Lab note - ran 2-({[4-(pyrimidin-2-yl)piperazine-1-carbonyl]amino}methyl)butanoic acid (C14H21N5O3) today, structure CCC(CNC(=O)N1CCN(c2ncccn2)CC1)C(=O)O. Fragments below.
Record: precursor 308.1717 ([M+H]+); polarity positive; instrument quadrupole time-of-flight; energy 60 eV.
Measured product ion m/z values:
122.0719 ; intensité 1.00
149.0835 ; intensité 0.27
79.0301 ; intensité 0.26
95.0613 ; intensité 0.26
148.0878 ; intensité 0.24
80.0505 ; intensité 0.24
96.0563 ; intensité 0.14
133.0641 ; intensité 0.13
78.0349 ; intensité 0.10
120.0563 ; intensité 0.07
81.0459 ; intensité 0.06
121.0529 ; intensité 0.06
106.0406 ; intensité 0.05
108.0566 ; intensité 0.03
146.0718 ; intensité 0.03
191.0935 ; intensité 0.03
Collision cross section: 165.5
